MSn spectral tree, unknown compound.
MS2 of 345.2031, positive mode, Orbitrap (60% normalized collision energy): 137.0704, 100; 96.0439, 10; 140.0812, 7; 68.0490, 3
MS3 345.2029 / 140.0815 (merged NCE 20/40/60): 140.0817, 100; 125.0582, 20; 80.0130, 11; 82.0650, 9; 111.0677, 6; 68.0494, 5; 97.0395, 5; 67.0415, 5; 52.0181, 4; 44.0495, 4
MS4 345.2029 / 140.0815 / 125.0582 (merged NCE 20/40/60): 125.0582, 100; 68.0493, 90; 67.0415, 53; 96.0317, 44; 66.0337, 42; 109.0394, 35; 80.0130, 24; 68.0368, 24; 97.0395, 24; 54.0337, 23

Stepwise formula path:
C17H25N6O2+, minus C11H15N3O gives C6H10N3O+, minus CH3 gives C5H7N3O+
1. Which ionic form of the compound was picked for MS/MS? [M+H]+
2. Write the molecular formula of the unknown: C17H24N6O2
3. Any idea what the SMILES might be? Cc1nn(C)c(C)c1C(=O)N1CCC(Oc2ccc(N(C)C)nn2)C1
